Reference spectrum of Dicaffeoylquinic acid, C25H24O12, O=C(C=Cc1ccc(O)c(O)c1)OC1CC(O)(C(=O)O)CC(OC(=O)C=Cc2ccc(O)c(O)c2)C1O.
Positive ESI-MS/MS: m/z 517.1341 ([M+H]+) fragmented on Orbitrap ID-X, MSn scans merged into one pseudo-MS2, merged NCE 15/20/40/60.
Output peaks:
strong (>30%): 89.0385 117.0334 135.0439 163.0389
medium (5-30%): 63.0228 79.0541 145.0283 499.1231
